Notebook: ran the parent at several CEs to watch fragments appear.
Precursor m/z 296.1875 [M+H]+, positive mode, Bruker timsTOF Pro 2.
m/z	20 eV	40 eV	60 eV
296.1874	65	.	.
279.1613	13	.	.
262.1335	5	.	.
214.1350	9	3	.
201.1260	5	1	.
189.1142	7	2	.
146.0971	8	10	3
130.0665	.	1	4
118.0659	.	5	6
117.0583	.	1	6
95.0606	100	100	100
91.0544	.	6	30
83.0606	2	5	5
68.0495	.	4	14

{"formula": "C17H21N5", "name": "5-ethyl-N-[(1-methyl-1H-imidazol-4-yl)methyl]-1-(2-methylphenyl)-1H-pyrazol-4-amine", "smiles": "CCc1c(NCc2cn(C)cn2)cnn1-c1ccccc1C"}
